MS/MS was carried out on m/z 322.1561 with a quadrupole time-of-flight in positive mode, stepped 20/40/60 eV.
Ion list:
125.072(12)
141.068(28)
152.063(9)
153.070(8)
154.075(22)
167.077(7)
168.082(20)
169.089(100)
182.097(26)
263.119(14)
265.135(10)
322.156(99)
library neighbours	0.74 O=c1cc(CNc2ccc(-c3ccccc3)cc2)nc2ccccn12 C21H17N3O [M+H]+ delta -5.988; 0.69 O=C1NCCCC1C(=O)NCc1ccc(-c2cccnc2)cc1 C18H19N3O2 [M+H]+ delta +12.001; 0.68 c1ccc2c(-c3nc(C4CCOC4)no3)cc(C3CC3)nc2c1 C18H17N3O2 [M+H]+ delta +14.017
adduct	[M+H]+
candidate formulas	C16H20FN3O3 (-0.1 ppm), C12H24F4NO2P (+2.3 ppm), C19H19N3O2 (+3.4 ppm), C12H24FN5S2 (+9.7 ppm); 33 CHNOPSFCl formulas within 10 ppm
formula	C19H19N3O2
precursor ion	C19H20N3O2+
fragments	182.097 C13H12N+, 169.089 C12H11N+, 168.082 C12H10N+, 154.075 C7H10N2O2+, 141.068 C6H9N2O2+
groups	aniline nitrogen; benzene ring; pyrimidine
smiles	Cn1c(CNc2ccc(-c3ccccc3)cc2)cc(=O)n(C)c1=O
name	6-[({[1,1'-biphenyl]-4-yl}amino)methyl]-1,3-dimethyl-1,2,3,4-tetrahydropyrimidine-2,4-dione
